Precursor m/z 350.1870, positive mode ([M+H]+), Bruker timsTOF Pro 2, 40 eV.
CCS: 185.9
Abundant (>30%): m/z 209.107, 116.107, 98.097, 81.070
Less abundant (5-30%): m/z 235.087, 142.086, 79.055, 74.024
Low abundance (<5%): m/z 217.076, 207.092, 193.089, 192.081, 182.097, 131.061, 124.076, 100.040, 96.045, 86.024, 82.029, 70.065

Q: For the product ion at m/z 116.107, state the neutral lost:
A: C15H10N2O
Q: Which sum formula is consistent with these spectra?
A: C21H23N3O2
Q: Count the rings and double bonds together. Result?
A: 12
Q: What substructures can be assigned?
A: alcohol, urea, benzene ring, indole, piperidine
Q: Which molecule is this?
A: rac-(2R,5S)-5-hydroxy-2-methyl-N-(2-phenyl-1H-indol-3-yl)piperidine-1-carboxamide
Q: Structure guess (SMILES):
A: CC1CCC(O)CN1C(=O)Nc1c(-c2ccccc2)[nH]c2ccccc12
